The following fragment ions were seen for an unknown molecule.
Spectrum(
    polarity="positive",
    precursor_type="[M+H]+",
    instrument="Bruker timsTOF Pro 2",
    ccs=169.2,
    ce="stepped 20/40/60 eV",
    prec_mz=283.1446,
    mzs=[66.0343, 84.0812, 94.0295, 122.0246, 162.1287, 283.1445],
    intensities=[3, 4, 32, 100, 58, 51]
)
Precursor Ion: C17H19N2O2+
Formula: C17H18N2O2
Rdbe: 10
Groups: amide; benzene ring; pyridine; piperidine
Smiles: O=C(c1cccnc1O)N1CCC(c2ccccc2)CC1
Name: 3-(4-phenylpiperidine-1-carbonyl)pyridin-2-ol
